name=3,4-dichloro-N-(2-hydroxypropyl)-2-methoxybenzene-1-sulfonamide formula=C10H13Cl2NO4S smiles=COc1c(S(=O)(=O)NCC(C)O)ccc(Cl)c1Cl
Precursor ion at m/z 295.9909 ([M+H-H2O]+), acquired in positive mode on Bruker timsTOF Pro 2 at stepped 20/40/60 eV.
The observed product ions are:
# big peaks [over 30%]
111.000 [C6H4Cl+] / 112.008 / 159.948 [C6H2Cl2O+] / 190.967 / 238.933 [C7H5Cl2O3S+]
# mid-size peaks [5 to 30%]
267.961 [C8H8Cl2NO3S+]
